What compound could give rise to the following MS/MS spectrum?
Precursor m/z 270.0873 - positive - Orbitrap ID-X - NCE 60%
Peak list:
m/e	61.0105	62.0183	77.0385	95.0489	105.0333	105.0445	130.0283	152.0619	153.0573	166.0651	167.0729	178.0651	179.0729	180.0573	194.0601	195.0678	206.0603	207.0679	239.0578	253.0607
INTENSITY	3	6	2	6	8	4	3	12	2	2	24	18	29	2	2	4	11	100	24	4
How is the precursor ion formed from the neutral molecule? [M+H]+. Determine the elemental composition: C14H11N3O3. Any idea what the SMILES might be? O=C1NC(c2ccc([N+](=O)[O-])cc2)Nc2ccccc21. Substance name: 2-(4-nitrophenyl)-2,3-dihydroquinazolin-4(1h)-one.
